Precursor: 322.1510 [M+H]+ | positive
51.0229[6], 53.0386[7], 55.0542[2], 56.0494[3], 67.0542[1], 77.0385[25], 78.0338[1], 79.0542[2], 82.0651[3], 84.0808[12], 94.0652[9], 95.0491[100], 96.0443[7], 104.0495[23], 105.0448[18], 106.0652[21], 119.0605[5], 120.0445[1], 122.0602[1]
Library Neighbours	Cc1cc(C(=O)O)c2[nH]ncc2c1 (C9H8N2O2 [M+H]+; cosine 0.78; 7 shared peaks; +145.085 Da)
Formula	C14H19N5O4
Fragments	106.0652 C7H8N+, 104.0495 C7H6N+, 95.0491 C6H7O+, 84.0808 C5H10N+, 77.0385 C6H5+
Smiles	[N-]=[N+]=Nc1ccccc1COC(=O)NCCCCC(N)C(=O)O
Instrument	Orbitrap ID-X
Collision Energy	NCE 60
